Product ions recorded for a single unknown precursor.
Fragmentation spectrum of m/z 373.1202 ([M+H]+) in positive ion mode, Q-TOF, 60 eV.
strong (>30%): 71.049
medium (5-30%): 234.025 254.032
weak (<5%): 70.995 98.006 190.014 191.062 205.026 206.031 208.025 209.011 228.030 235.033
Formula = C17H19F3N2O2S
Smiles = C1COC(c2nc(CNc3cc(C(F)(F)F)ccc3OCC)cs2)C1
Name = 2-ethoxy-N-{[2-(oxolan-2-yl)-1,3-thiazol-4-yl]methyl}-5-(trifluoromethyl)aniline
